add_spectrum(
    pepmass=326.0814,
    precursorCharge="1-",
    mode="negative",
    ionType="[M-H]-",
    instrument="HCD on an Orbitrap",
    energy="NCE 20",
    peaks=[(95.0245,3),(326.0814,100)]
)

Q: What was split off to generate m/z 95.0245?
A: C12H10ClN3
Q: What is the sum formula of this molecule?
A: C16H14ClN5O
Q: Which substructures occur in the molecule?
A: amide, benzene ring, pyrazole, pyrimidine, aryl chloride
Q: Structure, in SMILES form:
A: CCn1ccc(C(=O)Nc2cnc(-c3cccc(Cl)c3)nc2)n1
